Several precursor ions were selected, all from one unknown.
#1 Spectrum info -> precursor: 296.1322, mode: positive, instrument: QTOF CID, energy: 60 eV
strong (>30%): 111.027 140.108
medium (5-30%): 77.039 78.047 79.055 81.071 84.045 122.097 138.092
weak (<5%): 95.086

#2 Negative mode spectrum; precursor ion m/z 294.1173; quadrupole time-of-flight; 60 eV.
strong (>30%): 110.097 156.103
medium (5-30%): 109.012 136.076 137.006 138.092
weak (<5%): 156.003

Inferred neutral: 295.1249 from 296.1322 as [M+H]+; 295.1246 from 294.1173 as [M-H]-
{"formula": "C15H21NO3S", "fragments": "from the [M+H]+ precursor, 140.108 C8H14NO+, 111.027 C6H7S+, 84.045 C4H6NO+, 78.047 C6H6+, 77.039 C6H5+", "smiles": "Cc1ccc(CC(=O)N2CCCCC2CCC(=O)O)s1"}
